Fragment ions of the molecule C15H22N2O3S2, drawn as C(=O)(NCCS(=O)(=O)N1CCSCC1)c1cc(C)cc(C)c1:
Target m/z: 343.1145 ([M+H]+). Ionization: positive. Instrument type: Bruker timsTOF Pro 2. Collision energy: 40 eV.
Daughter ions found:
strong (>30%): 133.065
medium (5-30%): 105.070 176.108 104.054 240.070
weak (<5%): 132.082 103.055 79.054
Ion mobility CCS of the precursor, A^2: 183.5
